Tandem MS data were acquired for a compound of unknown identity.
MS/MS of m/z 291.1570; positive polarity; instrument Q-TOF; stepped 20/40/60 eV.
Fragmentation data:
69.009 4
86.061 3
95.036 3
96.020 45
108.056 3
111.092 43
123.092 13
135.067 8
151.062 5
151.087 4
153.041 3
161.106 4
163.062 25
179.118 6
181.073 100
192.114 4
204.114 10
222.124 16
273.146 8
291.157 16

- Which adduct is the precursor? [M+H]+
- Which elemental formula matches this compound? C13H18N6O2
- Molecule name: N-[(2R,3S)-2-(1,3,5-trimethyl-1H-pyrazol-4-yl)oxolan-3-yl]-1H-1,2,4-triazole-3-carboxamide
- Any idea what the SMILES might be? Cc1nn(C)c(C)c1C1OCCC1NC(=O)c1nc[nH]n1
